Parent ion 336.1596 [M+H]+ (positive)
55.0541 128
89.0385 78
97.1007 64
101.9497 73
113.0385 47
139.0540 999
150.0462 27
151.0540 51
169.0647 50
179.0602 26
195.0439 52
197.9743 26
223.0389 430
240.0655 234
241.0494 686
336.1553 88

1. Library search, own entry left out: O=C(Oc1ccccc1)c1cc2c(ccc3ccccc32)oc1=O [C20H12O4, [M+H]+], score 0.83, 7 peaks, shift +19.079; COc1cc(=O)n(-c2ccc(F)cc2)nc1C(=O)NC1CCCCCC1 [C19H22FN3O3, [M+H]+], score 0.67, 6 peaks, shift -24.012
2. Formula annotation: C21H21NO3
3. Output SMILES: CC1CCCCC1NC(=O)c1cc2c(ccc3ccccc32)oc1=O
4. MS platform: Orbitrap ID-X, MSn scans merged into one pseudo-MS2
5. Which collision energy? NCE 20/30/40/60 merged
